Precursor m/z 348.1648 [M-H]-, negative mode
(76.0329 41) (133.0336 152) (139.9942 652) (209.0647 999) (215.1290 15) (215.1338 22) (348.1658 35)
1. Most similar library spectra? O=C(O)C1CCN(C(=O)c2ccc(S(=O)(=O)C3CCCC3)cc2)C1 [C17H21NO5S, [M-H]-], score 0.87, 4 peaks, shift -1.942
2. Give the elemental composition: C19H27NO3S
3. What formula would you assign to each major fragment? 209.0647 C11H13O2S-, 139.9942 C6H4O2S-, 133.0336 C5H9O2S-, 76.0329 C6H4-
4. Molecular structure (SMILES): CC1(NC(=O)c2ccc(S(=O)(=O)C3CCCC3)cc2)CCCCC1
5. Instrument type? Bruker timsTOF Pro 2
6. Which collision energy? 40 eV
7. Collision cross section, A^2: 192.0
